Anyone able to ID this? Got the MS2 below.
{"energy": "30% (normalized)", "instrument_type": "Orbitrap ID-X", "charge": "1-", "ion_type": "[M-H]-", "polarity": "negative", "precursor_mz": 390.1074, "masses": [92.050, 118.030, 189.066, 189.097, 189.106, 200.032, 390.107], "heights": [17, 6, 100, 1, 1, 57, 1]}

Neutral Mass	391.1144
Precursor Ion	C19H15F3N3O3-
Fragments	200.032 C9H5F3NO-; 189.066 C10H9N2O2-; 118.030 C7H4NO-; 92.050 C6H6N-
Formula	C19H16F3N3O3
Rdbe	12
Groups	amide, benzene ring, pyridine, furan, trifluoromethyl
Smiles	n1c(C)cc(C(F)(F)F)c2cc(C(=O)Nc3ccc(C(=O)NCC)cc3)oc12
